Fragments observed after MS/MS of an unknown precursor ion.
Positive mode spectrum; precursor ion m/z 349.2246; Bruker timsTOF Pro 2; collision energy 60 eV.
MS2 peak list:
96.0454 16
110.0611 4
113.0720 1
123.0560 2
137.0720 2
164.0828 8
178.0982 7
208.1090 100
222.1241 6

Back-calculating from [M+H]+, 349.2246 - 1.0073 yields a neutral mass of 348.2173 Da.
There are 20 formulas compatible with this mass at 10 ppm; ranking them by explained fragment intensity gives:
C18H28N4O3 +3.4 ppm, 100%
C16H33N2O4P -1.4 ppm, 98%
C15H29FN4O4 +0.1 ppm, 96%
C13H29ClN8O +5.9 ppm, 94%
Fragment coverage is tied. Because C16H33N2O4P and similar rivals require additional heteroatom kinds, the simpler C18H28N4O3 is chosen (+3.4 ppm; RDBE 7).
Can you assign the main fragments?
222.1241 C11H16N3O2+, loss of C7H13NO
208.1090 C10H14N3O2+, loss of C8H15NO
178.0982 C9H12N3O+, loss of C9H17NO2
164.0828 C8H10N3O+, loss of C10H19NO2
96.0454 C5H6NO+, loss of C13H23N3O2
Here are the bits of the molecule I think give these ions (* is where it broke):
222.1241 *CCc1c(C)nc(N2CCOCC2)[nH]c1=O
208.1090 *Cc1c(C)nc(N2CCOCC2)[nH]c1=O
The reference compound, Cc1nc(N2CCOCC2)[nH]c(=O)c1CCC(=O)N1CCCC1(C)C, has the formula C18H28N4O3.
